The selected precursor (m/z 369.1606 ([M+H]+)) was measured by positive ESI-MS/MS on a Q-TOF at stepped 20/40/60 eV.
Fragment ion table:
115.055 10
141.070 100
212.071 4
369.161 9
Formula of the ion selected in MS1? C24H21N2O2+. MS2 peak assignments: 212.071 C13H10NO2+; 141.070 C11H9+. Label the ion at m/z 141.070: C11H9+. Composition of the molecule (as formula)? C24H20N2O2. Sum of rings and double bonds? 16. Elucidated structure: O=C(NCc1ccc2ccccc2c1)c1cccc(OCc2cccnc2)c1.
